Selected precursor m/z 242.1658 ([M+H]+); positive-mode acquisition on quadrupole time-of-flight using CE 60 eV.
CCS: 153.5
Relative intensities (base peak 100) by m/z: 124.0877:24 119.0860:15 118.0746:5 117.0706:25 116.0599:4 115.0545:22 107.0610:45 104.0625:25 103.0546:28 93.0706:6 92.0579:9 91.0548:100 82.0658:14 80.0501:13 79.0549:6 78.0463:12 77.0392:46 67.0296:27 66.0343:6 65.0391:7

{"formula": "C15H19N3", "smiles": "Cc1cc(C)nc(NC(C)c2ccccc2C)n1"}
